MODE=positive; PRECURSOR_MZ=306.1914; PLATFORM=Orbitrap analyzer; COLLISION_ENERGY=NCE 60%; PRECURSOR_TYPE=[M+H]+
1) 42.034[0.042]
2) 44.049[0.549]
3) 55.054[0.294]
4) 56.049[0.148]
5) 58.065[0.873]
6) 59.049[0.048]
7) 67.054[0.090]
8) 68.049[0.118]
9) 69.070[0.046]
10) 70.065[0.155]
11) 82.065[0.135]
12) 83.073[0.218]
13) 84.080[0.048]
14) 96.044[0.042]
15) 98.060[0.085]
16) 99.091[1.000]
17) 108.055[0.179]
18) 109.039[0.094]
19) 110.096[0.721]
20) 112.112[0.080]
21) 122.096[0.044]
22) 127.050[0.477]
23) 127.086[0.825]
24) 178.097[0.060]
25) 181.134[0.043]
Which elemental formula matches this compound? C15H23N5O2
Best-matching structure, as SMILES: CN1CCC(N2CCC(NC(=O)c3cn(C)cn3)CC2)C1=O
